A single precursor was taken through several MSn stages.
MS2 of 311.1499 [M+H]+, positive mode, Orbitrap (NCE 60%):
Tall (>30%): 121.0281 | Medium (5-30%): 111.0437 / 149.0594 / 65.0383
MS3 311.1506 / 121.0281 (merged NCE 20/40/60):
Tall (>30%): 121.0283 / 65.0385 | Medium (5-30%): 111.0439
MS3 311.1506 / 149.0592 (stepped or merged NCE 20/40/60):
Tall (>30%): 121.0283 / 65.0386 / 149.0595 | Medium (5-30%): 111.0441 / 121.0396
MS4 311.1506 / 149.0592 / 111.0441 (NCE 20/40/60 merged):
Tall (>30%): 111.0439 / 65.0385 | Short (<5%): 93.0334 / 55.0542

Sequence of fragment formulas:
C17H19N4O2+, minus C10H14N4 gives C7H5O2+
C17H19N4O2+, minus C8H10N4 gives C9H9O2+, minus C3H2 gives C6H7O2+
Determine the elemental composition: C17H18N4O2
Can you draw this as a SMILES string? CCOc1ccc(C(=O)Nc2nc3cccnc3n2CC)cc1
